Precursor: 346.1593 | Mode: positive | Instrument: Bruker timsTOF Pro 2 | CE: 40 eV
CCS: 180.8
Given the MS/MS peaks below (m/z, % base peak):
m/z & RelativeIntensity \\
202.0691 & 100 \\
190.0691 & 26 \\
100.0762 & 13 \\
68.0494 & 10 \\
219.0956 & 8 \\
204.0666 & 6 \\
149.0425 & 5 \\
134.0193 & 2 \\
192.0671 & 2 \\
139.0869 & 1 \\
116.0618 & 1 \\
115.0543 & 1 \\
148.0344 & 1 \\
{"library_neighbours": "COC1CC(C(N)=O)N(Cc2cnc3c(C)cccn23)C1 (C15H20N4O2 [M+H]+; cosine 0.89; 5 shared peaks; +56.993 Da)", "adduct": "[M+H]+", "neutral_mass": "345.1511", "candidate_formulas": "C13H26F2NO5P (+1.0 ppm), C23H20FNO (-2.5 ppm), C18H23N3O2S (+2.7 ppm), C17H25ClFNO3 (+3.8 ppm), C20H24ClNO2 (+7.1 ppm); 59 CHNOPSFCl formulas within 10 ppm", "formula": "C18H23N3O2S", "fragments": "219.0956 C12H15N2S+, 202.0691 C12H12NS+, 190.0691 C11H12NS+, 100.0762 C5H10NO+, 68.0494 C4H6N+", "rdbe": "9", "smiles": "COC1CNC(C(=O)NCCc2nc(-c3ccccc3)c(C)s2)C1"}
